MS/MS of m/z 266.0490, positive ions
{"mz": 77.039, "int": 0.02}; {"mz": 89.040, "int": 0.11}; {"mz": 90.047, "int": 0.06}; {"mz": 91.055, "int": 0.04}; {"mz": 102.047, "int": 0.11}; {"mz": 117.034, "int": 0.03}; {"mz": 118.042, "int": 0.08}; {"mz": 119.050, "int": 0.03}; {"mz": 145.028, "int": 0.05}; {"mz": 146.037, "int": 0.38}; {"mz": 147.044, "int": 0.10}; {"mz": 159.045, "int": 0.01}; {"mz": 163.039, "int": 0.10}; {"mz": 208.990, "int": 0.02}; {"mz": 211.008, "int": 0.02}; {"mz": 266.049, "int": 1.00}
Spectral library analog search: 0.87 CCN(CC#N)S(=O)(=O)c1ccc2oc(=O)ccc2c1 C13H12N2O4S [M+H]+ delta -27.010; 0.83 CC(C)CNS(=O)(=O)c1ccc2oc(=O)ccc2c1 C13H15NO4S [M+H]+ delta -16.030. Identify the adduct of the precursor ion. [M+H]+. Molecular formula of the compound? C12H11NO4S. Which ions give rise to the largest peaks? 147.044 C9H7O2+, 146.037 C9H6O2+, 145.028 C9H5O2+, 118.042 C8H6O+, 102.047 C8H6+. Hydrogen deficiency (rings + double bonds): 8. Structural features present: sulfonamide, benzene ring. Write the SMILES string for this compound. c12ccc(=O)oc1ccc(S(=O)(=O)NCC=C)c2. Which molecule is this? 2-oxo-N-(prop-2-en-1-yl)-2H-chromene-6-sulfonamide. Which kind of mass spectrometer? Bruker timsTOF Pro 2. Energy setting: stepped 20/40/60 eV.
